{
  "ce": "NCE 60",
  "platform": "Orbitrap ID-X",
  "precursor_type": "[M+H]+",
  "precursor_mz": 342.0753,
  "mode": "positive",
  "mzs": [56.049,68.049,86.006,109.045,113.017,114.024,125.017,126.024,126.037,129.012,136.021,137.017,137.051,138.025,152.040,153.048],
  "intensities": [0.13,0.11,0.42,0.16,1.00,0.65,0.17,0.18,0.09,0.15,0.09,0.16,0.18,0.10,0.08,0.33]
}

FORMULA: C14H16FN3O2S2
SMILES: Cc1cc(S(=O)(=O)NC2CCN(c3nccs3)C2)ccc1F
